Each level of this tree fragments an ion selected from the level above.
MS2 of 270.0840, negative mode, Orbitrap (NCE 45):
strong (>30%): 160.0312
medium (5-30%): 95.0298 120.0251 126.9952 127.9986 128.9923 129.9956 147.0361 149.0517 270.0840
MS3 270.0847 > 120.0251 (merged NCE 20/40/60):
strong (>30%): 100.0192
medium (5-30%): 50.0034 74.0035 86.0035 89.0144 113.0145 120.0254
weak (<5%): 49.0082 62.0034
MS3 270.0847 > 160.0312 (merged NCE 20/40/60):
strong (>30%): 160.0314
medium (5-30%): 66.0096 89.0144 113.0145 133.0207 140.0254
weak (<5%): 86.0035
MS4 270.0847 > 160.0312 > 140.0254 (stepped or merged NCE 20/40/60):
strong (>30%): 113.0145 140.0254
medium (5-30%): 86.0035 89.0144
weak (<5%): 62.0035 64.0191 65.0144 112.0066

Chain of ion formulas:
C15H10F2N3- -(C7H7F)-> C8H3FN3- -(FH)-> C8H2N3-
What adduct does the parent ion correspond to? [M-H]-
What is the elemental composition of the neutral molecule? C15H11F2N3
Identify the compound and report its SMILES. Fc1ccc(CNc2ncnc3ccc(F)cc23)cc1
Structure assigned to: Spautin-1
